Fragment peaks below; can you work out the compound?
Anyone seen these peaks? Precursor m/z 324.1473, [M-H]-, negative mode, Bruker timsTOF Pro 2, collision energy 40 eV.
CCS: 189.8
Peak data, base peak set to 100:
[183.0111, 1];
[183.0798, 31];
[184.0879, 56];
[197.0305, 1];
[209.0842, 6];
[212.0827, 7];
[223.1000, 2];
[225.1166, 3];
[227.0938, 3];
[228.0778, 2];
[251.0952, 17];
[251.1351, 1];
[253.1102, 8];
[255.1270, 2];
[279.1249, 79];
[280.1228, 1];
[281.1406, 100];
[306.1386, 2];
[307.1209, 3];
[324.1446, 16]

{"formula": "C17H19N5O2", "smiles": "NC(=O)C1CCCN1C(=O)c1ccc(-c2nc(C3CC3)n[nH]2)cc1"}
